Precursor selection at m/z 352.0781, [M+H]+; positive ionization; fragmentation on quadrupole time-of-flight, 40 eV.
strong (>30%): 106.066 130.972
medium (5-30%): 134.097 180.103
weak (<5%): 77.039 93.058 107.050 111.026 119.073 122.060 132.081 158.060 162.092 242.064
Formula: C17H18ClNO3S
Rdbe: 9
Groups: carboxylic acid; amide; benzene ring; thiophene; aryl chloride
Smiles: CC(Cc1ccc(NC(=O)CCc2ccc(Cl)s2)cc1)C(=O)O
